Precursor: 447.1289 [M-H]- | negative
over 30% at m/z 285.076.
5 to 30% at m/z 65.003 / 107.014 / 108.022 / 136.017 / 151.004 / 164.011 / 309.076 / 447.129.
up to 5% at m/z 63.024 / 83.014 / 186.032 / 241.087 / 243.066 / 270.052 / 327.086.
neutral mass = 448.1369
formula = C22H24O10
precursor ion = C22H23O10-
fragments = 309.076 C18H13O5-, 285.076 C16H13O5-, 164.011 C8H4O4-, 151.004 C7H3O4-, 108.022 C6H4O2-
class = Flavonoids / Flavonoid glycosides
np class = Shikimates and Phenylpropanoids; Flavonoids
smiles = COc1ccc(C2CC(=O)c3c(O)cc(OC4OC(CO)C(O)C(O)C4O)cc3O2)cc1
name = Isosakuranin
reported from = Prunus verecunda, Prunus leveilleana, Prunus serrulata, Prunus cerasoides
instrument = Orbitrap ID-X, MSn scans merged into one pseudo-MS2
collision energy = stepped or merged NCE 20/30/40/60
